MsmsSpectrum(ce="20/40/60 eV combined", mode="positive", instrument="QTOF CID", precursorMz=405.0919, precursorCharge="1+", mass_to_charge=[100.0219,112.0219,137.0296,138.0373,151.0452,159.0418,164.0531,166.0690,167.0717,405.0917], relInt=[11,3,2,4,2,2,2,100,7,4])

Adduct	[M+H]+
Candidate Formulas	C18H15F2N4O3P (-0.9 ppm), C17H19F3N2O2S2 (+1.5 ppm), C17H19F2O7P (+2.4 ppm), C12H21ClF4O8 (-3.7 ppm), C16H27Cl2FO2S2 (+8.1 ppm); 236 CHNOPSFCl formulas within 10 ppm
Formula	C17H19F3N2O2S2
Smiles	Cc1csc(C2(NS(=O)(=O)Cc3cccc(C(F)(F)F)c3)CCCC2)n1
